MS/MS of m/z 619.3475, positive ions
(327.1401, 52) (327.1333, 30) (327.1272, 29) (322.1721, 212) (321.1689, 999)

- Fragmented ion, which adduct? [2M+Na]+
- Monoisotopic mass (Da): 298.1794
- Predicted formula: C17H22N4O
- Instrument: Bruker timsTOF Pro 2
- Collision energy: 40 eV
- CCS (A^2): 245.4
